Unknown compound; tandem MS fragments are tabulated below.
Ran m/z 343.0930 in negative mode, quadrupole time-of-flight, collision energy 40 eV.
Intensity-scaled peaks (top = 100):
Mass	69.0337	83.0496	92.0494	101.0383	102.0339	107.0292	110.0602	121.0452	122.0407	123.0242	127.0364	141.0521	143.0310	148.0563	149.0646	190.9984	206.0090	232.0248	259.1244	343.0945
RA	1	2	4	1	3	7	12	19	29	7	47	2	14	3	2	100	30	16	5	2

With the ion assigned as [M-H]-, the free molecule has mass 343.0930 + 1.0073 = 344.1003.
Of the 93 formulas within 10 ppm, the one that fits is C15H18F2N2O3S (-1.0 ppm, RDBE 7).
Taking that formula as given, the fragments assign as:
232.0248 C9H8F2NO2S-, loss of C6H9NO
206.0090 C7H6F2NO2S-, loss of C8H11NO
190.9984 C7H5F2O2S-, loss of C8H12N2O
127.0364 C7H5F2-, loss of C8H12N2O3S
110.0602 C6H8NO-, loss of C9H9F2NO2S
These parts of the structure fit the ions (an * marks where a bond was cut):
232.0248 *C(C)NS(=O)(=O)c1ccc(C(F)F)cc1
206.0090 *NS(=O)(=O)c1ccc(C(F)F)cc1
190.9984 *S(=O)(=O)c1ccc(C(F)F)cc1
127.0364 *c1ccc(C(F)F)cc1
Formula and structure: C15H18F2N2O3S; Cc1noc(C)c1CC(C)NS(=O)(=O)c1ccc(C(F)F)cc1
